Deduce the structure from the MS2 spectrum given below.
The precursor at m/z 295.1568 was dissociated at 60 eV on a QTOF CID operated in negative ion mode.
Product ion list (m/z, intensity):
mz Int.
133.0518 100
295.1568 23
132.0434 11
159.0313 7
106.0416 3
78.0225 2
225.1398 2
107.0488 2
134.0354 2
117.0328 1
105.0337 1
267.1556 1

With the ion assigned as [M-H]-, the free molecule has mass 295.1568 + 1.0073 = 296.1641.
Taking C17H20N4O from the 19 candidates at 10 ppm (+1.2 ppm error, RDBE 10).
How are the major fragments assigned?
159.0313 C7H3N4O-, loss of C10H16
133.0518 C6H5N4-, loss of C11H14O
Matched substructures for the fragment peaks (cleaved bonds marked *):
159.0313 *C(=O)Nc1ccc2nncn2c1
133.0518 *Nc1ccc2nncn2c1
Confirmed: O=C(Nc1ccc2nncn2c1)C1C2CC3CC(C2)CC1C3 (C17H20N4O).
